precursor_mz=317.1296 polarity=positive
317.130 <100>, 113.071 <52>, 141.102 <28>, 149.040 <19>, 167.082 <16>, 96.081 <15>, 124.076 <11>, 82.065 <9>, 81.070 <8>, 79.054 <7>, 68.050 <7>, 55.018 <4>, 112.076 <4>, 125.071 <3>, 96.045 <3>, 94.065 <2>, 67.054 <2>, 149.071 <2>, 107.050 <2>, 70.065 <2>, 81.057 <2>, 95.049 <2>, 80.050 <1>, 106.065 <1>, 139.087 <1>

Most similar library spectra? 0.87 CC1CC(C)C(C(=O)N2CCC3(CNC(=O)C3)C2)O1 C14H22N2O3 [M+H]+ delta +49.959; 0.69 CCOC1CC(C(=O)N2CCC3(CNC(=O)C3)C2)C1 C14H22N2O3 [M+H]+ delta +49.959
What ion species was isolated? [M+H]+
Molecular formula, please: C17H17FN2O3
Give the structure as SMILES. O=C1CC2(CCN(C(=O)Cc3coc4cc(F)ccc34)C2)CN1
Instrument: Orbitrap ID-X, MSn scans merged into one pseudo-MS2
Collision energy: NCE 15/20/40/60 merged
